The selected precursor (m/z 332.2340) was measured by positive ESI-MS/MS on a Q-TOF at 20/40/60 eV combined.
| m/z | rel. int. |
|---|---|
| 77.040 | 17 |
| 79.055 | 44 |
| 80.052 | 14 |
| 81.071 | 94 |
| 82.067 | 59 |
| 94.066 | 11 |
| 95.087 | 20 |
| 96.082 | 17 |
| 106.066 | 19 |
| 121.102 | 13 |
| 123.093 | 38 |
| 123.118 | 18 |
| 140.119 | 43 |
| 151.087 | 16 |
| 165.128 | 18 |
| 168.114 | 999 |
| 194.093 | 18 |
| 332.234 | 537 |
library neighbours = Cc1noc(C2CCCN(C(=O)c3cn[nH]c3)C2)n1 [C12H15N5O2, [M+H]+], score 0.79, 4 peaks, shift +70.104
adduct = [M+H]+
formula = C19H29N3O2
precursor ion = C19H30N3O2+
groups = amide, piperidine
smiles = O=C(CC(C1CCC1)C1CCC1)N1CCC(Cc2ncon2)CC1
